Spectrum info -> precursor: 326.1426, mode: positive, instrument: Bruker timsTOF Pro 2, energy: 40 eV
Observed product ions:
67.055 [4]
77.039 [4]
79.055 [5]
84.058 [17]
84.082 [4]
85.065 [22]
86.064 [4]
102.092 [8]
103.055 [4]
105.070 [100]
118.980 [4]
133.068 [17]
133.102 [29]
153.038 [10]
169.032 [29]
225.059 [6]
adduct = [M+H]+
formula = C16H23NO4S
smiles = Cc1ccc(S(=O)(=O)C(C)C(=O)NCC2CCCO2)cc1C
